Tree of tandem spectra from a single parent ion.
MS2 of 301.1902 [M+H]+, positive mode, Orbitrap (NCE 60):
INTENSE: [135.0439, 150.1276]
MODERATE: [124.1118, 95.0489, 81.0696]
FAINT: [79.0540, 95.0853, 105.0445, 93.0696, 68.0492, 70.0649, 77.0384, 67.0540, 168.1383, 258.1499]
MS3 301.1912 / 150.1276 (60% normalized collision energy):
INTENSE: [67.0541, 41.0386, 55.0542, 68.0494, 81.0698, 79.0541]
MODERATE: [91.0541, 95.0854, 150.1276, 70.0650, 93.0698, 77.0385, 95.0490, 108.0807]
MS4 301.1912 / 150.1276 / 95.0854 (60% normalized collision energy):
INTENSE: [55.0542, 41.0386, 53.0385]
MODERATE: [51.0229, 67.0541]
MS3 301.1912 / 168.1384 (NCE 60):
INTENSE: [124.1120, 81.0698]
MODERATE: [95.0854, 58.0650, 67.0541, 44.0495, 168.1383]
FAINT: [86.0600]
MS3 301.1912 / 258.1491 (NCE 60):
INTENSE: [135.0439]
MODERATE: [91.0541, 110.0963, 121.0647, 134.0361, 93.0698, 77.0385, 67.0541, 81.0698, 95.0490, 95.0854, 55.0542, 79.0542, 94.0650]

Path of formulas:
C18H25N2O2+, minus C8H9NO2 gives C10H16N+, minus C3H5N gives C7H11+
C18H25N2O2+, minus C2H5N gives C16H20NO2+
From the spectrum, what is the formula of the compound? C18H24N2O2
Suggested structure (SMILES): N1(C2CN(C(=O)c3ccccc3OC)C2)CC2CCCC2C1
